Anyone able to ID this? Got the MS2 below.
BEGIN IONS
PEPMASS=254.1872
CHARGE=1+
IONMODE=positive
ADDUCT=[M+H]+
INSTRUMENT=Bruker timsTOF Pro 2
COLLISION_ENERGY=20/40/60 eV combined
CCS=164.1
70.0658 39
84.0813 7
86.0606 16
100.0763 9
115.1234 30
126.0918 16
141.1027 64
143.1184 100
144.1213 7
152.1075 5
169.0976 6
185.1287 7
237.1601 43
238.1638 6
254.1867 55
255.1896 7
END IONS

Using [M+H]+, the arithmetic 254.1872 - 1.0073 gives 253.1799 Da for M.
At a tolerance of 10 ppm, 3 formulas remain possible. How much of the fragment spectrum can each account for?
C10H24FN3O3 -1.0 ppm, 8%
C13H23N3O2 +3.5 ppm, 95%
C8H24ClN7 +6.9 ppm, 22%
m/z 185.1287 fits C9H17N2O2+ from C13H23N3O2 but has no sub-formula in C8H24ClN7.
Most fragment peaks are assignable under C13H23N3O2, so it is kept (+3.5 ppm, RDBE 4).
With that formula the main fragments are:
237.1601 C13H21N2O2+, loss of ammonia (H3N)
143.1184 C7H15N2O+, loss of C6H9NO
141.1027 C7H13N2O+, loss of C6H11NO
115.1234 C6H15N2+, loss of C7H9NO2
70.0658 C4H8N+, loss of C9H16N2O2
Annotated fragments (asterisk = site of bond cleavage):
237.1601 *C1(CC(=O)N2CCN(C)C(=O)C2(C)C)CCC1
143.1184 *N1CCN(C)C(=O)C1(C)C
141.1027 *N1CCN(C)C(=O)C1(C)C
70.0658 *C1(N)CCC1
What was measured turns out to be C1(N)(CC(=O)N2CCN(C)C(=O)C2(C)C)CCC1, i.e. C13H23N3O2.
